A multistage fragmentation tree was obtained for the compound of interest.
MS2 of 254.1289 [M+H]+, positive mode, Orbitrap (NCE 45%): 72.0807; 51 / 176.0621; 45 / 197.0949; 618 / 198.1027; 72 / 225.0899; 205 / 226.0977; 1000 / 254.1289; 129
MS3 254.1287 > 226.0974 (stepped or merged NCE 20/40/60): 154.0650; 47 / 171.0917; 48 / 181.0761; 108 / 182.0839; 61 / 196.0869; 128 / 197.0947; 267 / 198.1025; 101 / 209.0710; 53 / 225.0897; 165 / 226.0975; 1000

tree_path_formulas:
C15H16N3O+ -(C2H4)-> C13H12N3O+
formula	C15H15N3O
class	Quinolines and derivatives / Benzoquinolines
name	Ethacridine
smiles	C(C)Oc1ccc2nc3cc(N)ccc3c(N)c2c1
